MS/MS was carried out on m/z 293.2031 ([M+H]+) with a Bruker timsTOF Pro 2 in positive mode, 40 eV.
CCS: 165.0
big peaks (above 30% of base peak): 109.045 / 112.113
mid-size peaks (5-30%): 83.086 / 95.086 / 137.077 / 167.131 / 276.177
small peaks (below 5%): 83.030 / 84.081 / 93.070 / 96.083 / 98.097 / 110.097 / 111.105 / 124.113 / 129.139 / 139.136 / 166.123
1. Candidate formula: C17H25FN2O
2. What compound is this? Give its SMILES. CC(Cc1ccc(F)cc1)C(=O)N1CCCC(C)C1CN
